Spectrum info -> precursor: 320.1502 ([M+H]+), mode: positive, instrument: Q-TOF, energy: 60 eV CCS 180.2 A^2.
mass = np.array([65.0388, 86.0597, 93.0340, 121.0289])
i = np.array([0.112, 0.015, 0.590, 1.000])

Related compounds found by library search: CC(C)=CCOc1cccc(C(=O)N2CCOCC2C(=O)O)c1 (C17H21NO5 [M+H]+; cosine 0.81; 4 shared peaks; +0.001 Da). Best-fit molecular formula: C17H21NO5. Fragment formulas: 121.0289 C7H5O2+, 93.0340 C6H5O+, 65.0388 C5H5+. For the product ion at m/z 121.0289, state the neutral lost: C10H17NO3. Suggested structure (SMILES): O=C(O)C1CN(C(=O)c2ccc(OC3CCCC3)cc2)CCO1.
